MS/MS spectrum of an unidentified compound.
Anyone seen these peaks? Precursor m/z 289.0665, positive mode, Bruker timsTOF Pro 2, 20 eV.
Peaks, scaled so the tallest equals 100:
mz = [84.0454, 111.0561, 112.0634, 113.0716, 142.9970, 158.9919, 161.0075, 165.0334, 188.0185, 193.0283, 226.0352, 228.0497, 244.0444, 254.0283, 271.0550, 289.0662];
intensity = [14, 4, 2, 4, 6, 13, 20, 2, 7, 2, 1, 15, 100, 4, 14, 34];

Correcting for [M+H]+, the parent compound comes out at 289.0665 - 1.0073 = 288.0592 Da.
Formula: C11H13FN2O4S, +4.2 ppm, RDBE 6 (one of 54 candidates at 10 ppm).
Interpreting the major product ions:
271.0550 C11H12FN2O3S+, loss of water (H2O)
244.0444 C10H11FNO3S+, loss of formamide (or NH3 + CO) (CH3NO)
228.0497 C10H11FNO2S+, loss of CH3NO2
188.0185 C7H7FNO2S+, loss of C4H7NO2
161.0075 C6H6FO2S+, loss of C5H8N2O2
158.9919 C6H4FO2S+, loss of C5H10N2O2
84.0454 C4H6NO+, loss of C7H8FNO3S
These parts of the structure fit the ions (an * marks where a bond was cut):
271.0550 *C1(C(N)=O)CCN(S(=O)(=O)c2ccccc2F)C1
244.0444 *C1(O)CCN(S(=O)(=O)c2ccccc2F)C1
228.0497 *C1(*)CCN(S(=O)(=O)c2ccccc2F)C1
161.0075 *S(=O)(=O)c1ccccc1F
Solution: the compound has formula C11H13FN2O4S and SMILES c1cccc(S(=O)(=O)N2CCC(O)(C(N)=O)C2)c1F.
